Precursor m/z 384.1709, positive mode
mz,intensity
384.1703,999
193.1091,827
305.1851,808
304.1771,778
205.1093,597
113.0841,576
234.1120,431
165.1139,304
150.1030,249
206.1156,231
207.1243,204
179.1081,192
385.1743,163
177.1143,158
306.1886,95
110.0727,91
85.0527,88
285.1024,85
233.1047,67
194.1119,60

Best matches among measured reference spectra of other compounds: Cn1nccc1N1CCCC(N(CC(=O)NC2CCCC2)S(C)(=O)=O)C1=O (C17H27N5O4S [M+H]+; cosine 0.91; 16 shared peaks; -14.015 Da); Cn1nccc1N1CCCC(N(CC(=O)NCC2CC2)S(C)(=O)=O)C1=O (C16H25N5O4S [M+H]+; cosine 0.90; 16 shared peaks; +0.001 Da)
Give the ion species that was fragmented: [M+H]+
neutral_monoisotopic_mass: 383.1627
Candidate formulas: C16H25N5O4S (+2.3 ppm), C15H27ClF5NO2 (-3.7 ppm), C13H29N5O4S2 (-6.5 ppm), C16H28ClF2N3OS (+6.9 ppm), C13H21N9O5 (-7.7 ppm); 83 CHNOPSFCl formulas within 10 ppm
Give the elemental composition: C16H25N5O4S
Write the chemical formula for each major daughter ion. 305.1851 C15H23N5O2+; 304.1771 C15H22N5O2+; 207.1243 C10H15N4O+; 205.1093 C10H13N4O+; 193.1091 C9H13N4O+; 177.1143 C9H13N4+; 165.1139 C8H13N4+; 150.1030 C8H12N3+
Compound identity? N-[1-(1-methyl-1H-pyrazol-5-yl)-2-oxopiperidin-3-yl]-N-[2-oxo-2-(pyrrolidin-1-yl)ethyl]methanesulfonamide
What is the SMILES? c1cc(N2CCCC(N(CC(=O)N3CCCC3)S(C)(=O)=O)C2=O)n(C)n1
Which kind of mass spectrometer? Bruker timsTOF Pro 2
Which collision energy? 20/40/60 eV combined
CCS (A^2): 186.1
